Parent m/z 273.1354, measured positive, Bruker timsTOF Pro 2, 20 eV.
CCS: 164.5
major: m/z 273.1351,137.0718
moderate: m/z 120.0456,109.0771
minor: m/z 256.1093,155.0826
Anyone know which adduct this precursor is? [M+H]+
Possible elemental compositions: C14H16N4O2 (+2.9 ppm), C10H21FO7 (+3.6 ppm), C13H21ClN2O2 (-3.8 ppm), C6H21ClN8S (-6.3 ppm), C10H22ClFN2O3 (-8.0 ppm); 19 CHNOPSFCl formulas within 10 ppm
Formula: C14H16N4O2
Determine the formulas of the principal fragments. 137.0718 C7H9N2O+, 120.0456 C7H6NO+, 109.0771 C6H9N2+
What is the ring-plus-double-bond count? 9
Q: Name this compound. N-[3-(1H-imidazol-2-yl)oxolan-3-yl]-3-methylpyridine-4-carboxamide
Assigned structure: Cc1cnccc1C(=O)NC1(c2ncc[nH]2)CCOC1
